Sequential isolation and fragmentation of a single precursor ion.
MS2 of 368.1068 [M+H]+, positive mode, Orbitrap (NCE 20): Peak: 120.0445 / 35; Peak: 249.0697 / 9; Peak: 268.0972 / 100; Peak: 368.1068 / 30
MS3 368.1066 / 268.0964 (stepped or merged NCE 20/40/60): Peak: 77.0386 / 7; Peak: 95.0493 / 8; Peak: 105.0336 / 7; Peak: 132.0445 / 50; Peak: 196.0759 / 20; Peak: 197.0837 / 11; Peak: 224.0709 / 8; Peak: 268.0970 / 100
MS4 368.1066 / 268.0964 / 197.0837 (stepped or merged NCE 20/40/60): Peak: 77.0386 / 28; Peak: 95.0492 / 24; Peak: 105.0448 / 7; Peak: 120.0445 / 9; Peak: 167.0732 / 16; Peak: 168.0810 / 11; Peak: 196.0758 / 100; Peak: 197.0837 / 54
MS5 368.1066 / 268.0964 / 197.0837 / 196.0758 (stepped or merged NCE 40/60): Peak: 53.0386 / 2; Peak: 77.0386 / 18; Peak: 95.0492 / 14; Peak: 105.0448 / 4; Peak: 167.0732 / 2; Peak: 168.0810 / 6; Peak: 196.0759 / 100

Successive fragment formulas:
C19H18N3O3S+, minus C3H4N2S gives C16H14NO3+, minus C3H3O2 gives C13H11NO+, minus H gives C13H10NO+
{"formula": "C19H17N3O3S", "smiles": "C(=Nc1ccccc1C(=O)Nc1nccs1)c1cccc(OC)c1OC"}
